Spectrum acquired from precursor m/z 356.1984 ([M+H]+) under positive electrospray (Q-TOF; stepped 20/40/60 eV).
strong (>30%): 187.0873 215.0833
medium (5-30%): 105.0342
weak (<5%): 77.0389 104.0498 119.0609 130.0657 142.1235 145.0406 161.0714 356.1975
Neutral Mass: 355.1896
Formula: C20H25N3O3
Precursor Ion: C20H26N3O3+
Fragments: 215.0833 C12H11N2O2+; 187.0873 C11H11N2O+; 142.1235 C8H16NO+; 105.0342 C7H5O+
Smiles: C(CCc1nnc(-c2ccccc2)o1)C(=O)N1CCOC2CCCCC21
